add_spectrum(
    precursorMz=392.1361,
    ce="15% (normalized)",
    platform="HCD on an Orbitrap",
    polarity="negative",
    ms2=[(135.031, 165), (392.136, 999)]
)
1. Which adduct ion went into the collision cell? [M+Cl]-
2. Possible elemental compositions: C12H28FN5O2S2 (-0.4 ppm), C17H22F3N3O2 (+0.8 ppm), C16H27ClF3NO2 (-4.3 ppm); 27 CHNOPSFCl formulas within 5 ppm
3. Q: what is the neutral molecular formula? C17H22F3N3O2
4. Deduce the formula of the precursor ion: C17H22ClF3N3O2-
5. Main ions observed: 135.031 C5H4F3N-
6. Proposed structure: O=C(NCC1CCN(CC(F)(F)F)C1)NC1c2ccccc2CC1O
